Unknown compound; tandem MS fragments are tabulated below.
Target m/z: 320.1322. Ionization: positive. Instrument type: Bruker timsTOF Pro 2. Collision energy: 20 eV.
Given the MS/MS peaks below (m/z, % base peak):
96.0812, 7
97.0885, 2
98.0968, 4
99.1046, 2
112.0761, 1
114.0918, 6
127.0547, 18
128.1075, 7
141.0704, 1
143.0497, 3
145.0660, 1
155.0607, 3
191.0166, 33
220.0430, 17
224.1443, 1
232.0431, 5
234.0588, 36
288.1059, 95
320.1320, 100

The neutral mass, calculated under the [M+H]+ assumption, is 320.1322 - 1.0073 = 319.1249 Da.
42 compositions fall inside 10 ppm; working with C17H21NO3S (+2.2 ppm; RDBE 8).
Peak-by-peak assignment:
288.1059 C16H18NO2S+, loss of methanol (CH4O)
234.0588 C12H12NO2S+, loss of C5H10O
220.0430 C11H10NO2S+, loss of C6H12O
191.0166 C10H7O2S+, loss of C7H15NO
128.1075 C7H14NO+, loss of C10H8O2S
127.0547 C10H7+, loss of C7H15NO3S
96.0812 C6H10N+, loss of C11H12O3S
Structural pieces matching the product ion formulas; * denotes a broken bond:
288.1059 *CC1CCCN(S(=O)(=O)c2cccc3ccccc23)C1
191.0166 *S(=O)(=O)c1cccc2ccccc12
128.1075 *N1CCCC(COC)C1
127.0547 *c1cccc2ccccc12
The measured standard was 3-(methoxymethyl)-1-(naphthalene-1-sulfonyl)piperidine (C17H21NO3S), SMILES COCC1CCCN(S(=O)(=O)c2cccc3ccccc23)C1.
